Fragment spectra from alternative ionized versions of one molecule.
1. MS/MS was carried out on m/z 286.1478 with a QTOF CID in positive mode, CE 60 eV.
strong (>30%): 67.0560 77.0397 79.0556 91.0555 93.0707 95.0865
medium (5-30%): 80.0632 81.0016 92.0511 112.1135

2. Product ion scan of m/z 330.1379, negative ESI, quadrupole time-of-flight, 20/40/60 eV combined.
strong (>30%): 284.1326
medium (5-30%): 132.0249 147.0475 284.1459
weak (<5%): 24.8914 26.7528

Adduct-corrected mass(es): 285.1405 from 286.1478 as [M+H]+; 285.1397 from 330.1379 as [M+HCOO]-.
{"formula": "C14H23NO3S", "fragments": "from the [M+HCOO]- precursor, 284.1326 C14H22NO3S-, 147.0475 C6H11O2S-, 132.0249 C5H8O2S-", "smiles": "CS(=O)(=O)CC1(CC(=O)NC(C2CC2)C2CC2)CC1"}
